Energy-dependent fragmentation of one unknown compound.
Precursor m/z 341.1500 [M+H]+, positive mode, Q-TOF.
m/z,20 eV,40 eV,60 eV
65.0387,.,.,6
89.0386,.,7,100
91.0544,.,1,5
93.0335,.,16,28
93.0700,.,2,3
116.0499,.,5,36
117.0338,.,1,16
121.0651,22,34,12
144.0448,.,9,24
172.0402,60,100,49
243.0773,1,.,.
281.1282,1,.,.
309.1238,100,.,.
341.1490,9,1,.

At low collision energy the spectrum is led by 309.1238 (C18H17N2O3+); at high energy, 89.0386 (C7H5+) takes over.
Q: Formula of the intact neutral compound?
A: C19H20N2O4
Q: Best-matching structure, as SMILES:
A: COC(=O)C1C2CCC(C2)C1NC(=O)c1ccc(-c2cnco2)cc1
